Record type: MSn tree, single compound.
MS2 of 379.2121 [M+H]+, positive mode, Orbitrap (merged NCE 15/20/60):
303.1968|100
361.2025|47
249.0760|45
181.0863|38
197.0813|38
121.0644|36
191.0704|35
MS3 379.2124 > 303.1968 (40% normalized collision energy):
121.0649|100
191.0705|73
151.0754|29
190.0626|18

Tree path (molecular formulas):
C21H31O6+ -(C2H4O3)-> C19H27O3+
formula: C21H30O6
smiles: CCCCCCCCCC(=CC1=C(C)C(=O)C(OC)=C(OC)C1=O)C(=O)O
